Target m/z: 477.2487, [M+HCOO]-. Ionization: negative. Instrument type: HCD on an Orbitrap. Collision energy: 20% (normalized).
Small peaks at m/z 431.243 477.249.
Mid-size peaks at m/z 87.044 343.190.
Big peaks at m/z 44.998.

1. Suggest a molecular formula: C25H36O6
2. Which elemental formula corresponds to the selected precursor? C26H37O8-
3. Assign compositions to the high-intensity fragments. 343.190 C21H27O4-; 44.998 CHO2-
4. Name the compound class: Steroids and steroid derivatives / Hydroxysteroids
5. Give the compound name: hydrocortisone butyrate
6. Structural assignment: CCCC(=O)OC1(C(=O)CO)CCC2C3CCC4=CC(=O)CCC4(C)C3C(O)CC21C
